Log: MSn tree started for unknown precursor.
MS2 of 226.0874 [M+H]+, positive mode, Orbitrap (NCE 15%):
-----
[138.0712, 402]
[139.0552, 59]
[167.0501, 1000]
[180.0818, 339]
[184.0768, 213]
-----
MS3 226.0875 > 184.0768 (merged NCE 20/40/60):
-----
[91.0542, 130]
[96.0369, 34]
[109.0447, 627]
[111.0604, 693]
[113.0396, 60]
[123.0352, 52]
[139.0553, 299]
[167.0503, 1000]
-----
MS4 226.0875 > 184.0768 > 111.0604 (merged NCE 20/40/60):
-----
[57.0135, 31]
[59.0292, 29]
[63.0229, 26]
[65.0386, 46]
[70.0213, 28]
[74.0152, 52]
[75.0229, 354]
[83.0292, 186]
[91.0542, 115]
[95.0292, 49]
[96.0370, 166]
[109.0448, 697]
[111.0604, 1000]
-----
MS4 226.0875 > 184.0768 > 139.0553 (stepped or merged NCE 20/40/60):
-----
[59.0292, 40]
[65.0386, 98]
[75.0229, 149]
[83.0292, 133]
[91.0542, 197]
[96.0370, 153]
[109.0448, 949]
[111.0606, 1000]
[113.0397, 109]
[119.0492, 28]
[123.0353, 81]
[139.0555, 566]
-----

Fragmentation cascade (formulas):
C11H13FNO3+ -(C2H2O)-> C9H11FNO2+ -(C2H3NO2)-> C7H8F+
C11H13FNO3+ -(C2H2O)-> C9H11FNO2+ -(CH3NO)-> C8H8FO+
1. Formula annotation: C11H12FNO3
2. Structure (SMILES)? CC(=O)NC(C(=O)O)c1ccc(F)c(C)c1
